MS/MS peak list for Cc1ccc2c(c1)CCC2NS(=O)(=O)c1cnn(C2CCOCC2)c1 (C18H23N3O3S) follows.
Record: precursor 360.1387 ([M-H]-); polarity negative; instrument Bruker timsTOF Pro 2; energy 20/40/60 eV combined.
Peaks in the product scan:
67.0305 26
77.9654 79
93.0459 93
124.0768 25
144.0817 58
151.0879 559
215.0499 118
230.0610 153
360.1391 999
Ion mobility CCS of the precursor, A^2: 193.2
